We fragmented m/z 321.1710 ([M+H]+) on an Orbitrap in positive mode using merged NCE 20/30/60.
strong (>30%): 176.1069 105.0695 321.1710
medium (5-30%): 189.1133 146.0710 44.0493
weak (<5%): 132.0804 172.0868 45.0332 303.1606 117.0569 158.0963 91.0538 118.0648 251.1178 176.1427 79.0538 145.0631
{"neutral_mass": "320.1637", "candidate_formulas": "C19H20N4O (0.0 ppm), C11H21F5N4O (+0.5 ppm), C11H22ClFN8 (-0.9 ppm), C18H24O5 (+4.2 ppm); 15 CHNOPSFCl formulas within 5 ppm", "formula": "C19H20N4O", "smiles": "Cc1cccc(CC(=O)NCCn2ccc(-c3ccccn3)n2)c1"}
